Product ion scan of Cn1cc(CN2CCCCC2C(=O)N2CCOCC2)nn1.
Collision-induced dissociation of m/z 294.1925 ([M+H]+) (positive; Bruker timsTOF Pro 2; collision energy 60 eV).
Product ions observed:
68.0501	18	C4H6N+
80.0501	5	C5H6N+
82.0654	7	C5H8N+
84.0812	100	C5H10N+
94.0653	3	C6H8N+
95.0606	6	C5H7N2+
100.0761	23	C5H10NO+
109.0767	5	C6H9N2+
110.0846	3	C6H10N2+
110.0967	6	C7H12N+
120.0819	3	C8H10N+
121.0790	4
122.0968	5	C8H12N+
123.0924	5	C7H11N2+
135.0922	10	C8H11N2+
151.1234	4	C9H15N2+
